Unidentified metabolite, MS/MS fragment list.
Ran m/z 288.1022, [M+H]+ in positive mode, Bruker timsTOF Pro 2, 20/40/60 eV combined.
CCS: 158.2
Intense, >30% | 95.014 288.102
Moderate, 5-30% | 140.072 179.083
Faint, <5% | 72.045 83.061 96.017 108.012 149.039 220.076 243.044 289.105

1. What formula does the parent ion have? C11H18N3O4S+
2. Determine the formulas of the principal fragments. 243.044 C9H11N2O4S+; 179.083 C9H11N2O2+; 140.072 C7H10NO2+; 95.014 C5H3O2+
3. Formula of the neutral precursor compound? C11H17N3O4S
4. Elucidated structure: N1(S(=O)(=O)N(C)C)CCN(C(=O)c2ccco2)CC1
